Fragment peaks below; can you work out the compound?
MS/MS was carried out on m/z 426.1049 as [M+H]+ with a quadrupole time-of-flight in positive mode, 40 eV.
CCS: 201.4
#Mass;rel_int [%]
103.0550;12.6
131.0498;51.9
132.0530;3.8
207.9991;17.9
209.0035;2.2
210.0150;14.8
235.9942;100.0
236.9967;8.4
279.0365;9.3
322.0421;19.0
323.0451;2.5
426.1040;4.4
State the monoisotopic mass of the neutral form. 425.0965. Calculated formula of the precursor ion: C22H21ClN3O2S+. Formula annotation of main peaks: 235.9942 C11H7ClNOS+; 210.0150 C10H9ClNS+; 207.9991 C10H7ClNS+; 131.0498 C9H7O+; 103.0550 C8H7+. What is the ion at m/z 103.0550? C8H7+. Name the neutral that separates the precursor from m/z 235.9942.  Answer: C11H14N2O. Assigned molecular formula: C22H20ClN3O2S. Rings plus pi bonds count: 14. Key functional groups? amide, lactam, benzene ring, thiazole, aryl chloride. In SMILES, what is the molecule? Cc1nc(-c2cccc(Cl)c2)sc1C(=O)N1CCNC(=O)CC1c1ccccc1.
